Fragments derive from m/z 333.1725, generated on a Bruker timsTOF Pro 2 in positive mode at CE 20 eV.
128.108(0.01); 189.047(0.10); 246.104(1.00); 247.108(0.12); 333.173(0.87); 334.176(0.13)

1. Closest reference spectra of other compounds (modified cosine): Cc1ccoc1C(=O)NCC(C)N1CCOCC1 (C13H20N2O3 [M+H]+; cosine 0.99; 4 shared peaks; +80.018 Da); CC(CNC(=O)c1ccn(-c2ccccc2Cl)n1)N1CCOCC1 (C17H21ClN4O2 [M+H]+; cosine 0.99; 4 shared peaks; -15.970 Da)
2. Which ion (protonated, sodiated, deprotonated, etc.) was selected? [M+H]+
3. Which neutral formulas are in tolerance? C17H21FN4O2 (+1.1 ppm), C9H25FN6O4S (+3.1 ppm), C19H24O5 (+8.6 ppm); 41 CHNOPSFCl formulas within 10 ppm
4. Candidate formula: C17H21FN4O2
5. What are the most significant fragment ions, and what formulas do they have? 246.104 C13H13FN3O+, 189.047 C10H6FN2O+
6. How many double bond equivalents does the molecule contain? 9
7. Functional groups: amide, tertiary amine, benzene ring, morpholine, pyrazole, aryl fluoride
8. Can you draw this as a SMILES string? CC(CNC(=O)c1ccn(-c2ccc(F)cc2)n1)N1CCOCC1
